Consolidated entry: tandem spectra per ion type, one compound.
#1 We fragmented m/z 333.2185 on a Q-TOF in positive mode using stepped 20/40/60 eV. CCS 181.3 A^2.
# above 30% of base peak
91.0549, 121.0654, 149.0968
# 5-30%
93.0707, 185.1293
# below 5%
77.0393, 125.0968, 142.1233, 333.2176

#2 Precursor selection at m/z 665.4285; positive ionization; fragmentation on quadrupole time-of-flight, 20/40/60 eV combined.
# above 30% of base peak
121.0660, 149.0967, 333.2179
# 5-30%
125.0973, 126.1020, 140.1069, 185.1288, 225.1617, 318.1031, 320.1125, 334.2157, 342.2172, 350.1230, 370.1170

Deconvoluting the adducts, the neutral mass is 332.2112 from 333.2185 as [M+H]+, 332.2106 from 665.4285 as [2M+H]+.
{"formula": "C19H28N2O3", "fragments": "from the [M+H]+ precursor, 185.1293 C9H17N2O2+; 149.0968 C10H13O+; 121.0654 C8H9O+; 93.0707 C7H9+; 91.0549 C7H7+", "smiles": "CCC(NC(=O)NC1C2CCOC2C1(C)C)c1ccccc1OC", "name": "3-{7,7-dimethyl-2-oxabicyclo[3.2.0]heptan-6-yl}-1-[1-(2-methoxyphenyl)propyl]urea"}
